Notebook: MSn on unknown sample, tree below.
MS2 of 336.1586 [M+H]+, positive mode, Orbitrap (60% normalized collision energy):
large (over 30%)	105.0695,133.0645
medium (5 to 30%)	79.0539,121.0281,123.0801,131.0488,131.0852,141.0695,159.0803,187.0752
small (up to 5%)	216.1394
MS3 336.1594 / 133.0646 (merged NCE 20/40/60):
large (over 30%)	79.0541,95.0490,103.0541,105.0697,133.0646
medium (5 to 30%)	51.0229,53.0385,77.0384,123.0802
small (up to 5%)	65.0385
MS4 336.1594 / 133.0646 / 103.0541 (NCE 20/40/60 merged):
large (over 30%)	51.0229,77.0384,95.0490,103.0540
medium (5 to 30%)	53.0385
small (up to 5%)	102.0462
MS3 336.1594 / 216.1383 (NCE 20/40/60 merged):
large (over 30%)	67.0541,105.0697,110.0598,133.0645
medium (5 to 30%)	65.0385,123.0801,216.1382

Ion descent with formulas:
C21H22NO3+, minus C12H13NO2 gives C9H9O+, minus CH2O gives C8H7+
C21H22NO3+, minus C7H4O2 gives C14H18NO+
1. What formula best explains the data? C21H21NO3
2. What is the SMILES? Cc1ccc(C)c(C(=O)N2CCC3(CC(=O)c4ccccc4O3)C2)c1
